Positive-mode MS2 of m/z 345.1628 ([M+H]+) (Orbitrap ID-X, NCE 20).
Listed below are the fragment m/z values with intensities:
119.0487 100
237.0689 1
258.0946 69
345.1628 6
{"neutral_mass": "344.1558", "formula": "C19H24N2O2S", "smiles": "Cc1ccccc1C(=O)NC(C)C(c1cccs1)N1CCOCC1"}
